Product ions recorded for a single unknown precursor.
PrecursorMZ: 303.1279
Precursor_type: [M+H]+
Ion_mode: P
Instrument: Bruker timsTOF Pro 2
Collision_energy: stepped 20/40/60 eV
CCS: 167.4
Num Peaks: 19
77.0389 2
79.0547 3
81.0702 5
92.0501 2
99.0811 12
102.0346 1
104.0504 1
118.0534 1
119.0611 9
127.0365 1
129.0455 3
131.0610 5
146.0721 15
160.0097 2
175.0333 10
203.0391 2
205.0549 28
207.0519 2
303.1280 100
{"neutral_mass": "302.1201", "precursor_ion": "C15H19N4OS+", "fragments": "205.0549 C9H9N4S+; 99.0811 C6H11O+; 81.0702 C6H9+", "formula": "C15H18N4OS", "rdbe": "9", "groups": "thioether; benzene ring; imidazole", "smiles": "Cn1c2ccccc2n2c(SCC3CCCCO3)nnc12"}
